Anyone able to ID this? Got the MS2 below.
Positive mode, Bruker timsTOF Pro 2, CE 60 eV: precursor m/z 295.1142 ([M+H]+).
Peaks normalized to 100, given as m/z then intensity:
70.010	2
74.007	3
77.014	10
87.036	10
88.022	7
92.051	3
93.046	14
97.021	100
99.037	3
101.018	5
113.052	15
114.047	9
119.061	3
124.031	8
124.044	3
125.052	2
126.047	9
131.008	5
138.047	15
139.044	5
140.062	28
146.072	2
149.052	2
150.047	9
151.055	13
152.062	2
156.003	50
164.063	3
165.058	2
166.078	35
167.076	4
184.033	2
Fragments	166.078 C8H9FN3+, 140.062 C6H7FN3+, 138.047 C6H5FN3+, 97.021 C4H2FN2+, 77.014 C4HN2+
Formula	C12H15FN6S
Smiles	CCc1nsc(N2CCN(c3cc(F)ncn3)CC2)n1
